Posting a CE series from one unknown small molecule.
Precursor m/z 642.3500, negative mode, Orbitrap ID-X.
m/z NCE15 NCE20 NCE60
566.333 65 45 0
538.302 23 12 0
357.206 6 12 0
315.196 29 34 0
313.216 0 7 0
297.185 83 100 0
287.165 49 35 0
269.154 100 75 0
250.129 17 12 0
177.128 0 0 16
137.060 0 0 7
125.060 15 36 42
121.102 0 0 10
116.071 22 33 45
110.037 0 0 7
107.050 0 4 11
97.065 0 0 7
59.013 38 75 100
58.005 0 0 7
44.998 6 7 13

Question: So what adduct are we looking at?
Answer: [M+HCOO]-
Question: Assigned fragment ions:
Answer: 566.333 C30H48NO9-, 538.302 C28H44NO9-, 357.206 C22H29O4-, 315.196 C20H27O3-, 125.060 C7H9O2-, 116.071 C5H10NO2-, 59.013 C2H3O2-, 44.998 CHO2-
Question: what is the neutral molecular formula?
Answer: C31H51NO10
Question: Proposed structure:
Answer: CCC1OC(=O)CC(O)C(C)C(OC2OC(C)C(O)C(N(C)C)C2O)C(CC=O)CC(C)C(=O)C=CC(C)=CC1CO
Question: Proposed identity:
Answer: Mycaminosyltylonolide
